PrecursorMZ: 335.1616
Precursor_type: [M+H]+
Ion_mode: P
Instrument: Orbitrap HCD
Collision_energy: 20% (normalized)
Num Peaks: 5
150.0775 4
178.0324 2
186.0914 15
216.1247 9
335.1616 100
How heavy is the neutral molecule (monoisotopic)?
334.1542
Candidate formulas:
C18H18N6O (+0.3 ppm), C10H19F5N6O (+0.8 ppm), C10H22N8O3S (+2.3 ppm), C8H24F2N8S2 (+2.9 ppm), C16H28FO2PS (+3.5 ppm); 25 CHNOPSFCl formulas within 5 ppm
So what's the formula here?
C18H18N6O
Report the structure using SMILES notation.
Cc1nnc2c(N3CCCC(c4nc5ccccc5o4)C3)nccn12
